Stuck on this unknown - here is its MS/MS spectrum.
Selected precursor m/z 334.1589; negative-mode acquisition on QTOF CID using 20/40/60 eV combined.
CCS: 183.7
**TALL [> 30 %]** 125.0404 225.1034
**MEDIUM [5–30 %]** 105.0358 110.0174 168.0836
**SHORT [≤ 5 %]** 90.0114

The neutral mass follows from [M-H]- as 334.1589 + 1.0073 = 335.1662 Da.
Taking C17H22FN3O3 from the 36 candidates at 10 ppm (+4.9 ppm error, RDBE 8).
Fragment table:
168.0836 C9H11FNO-, loss of C8H10N2O2
125.0404 C7H6FO-, loss of C10H15N3O2
The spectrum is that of 3-[(3,5-dimethyl-1,2-oxazol-4-yl)methyl]-1-[1-(3-fluoro-4-methoxyphenyl)ethyl]-3-methylurea, C17H22FN3O3, SMILES COc1ccc(C(C)NC(=O)N(C)Cc2c(C)noc2C)cc1F.
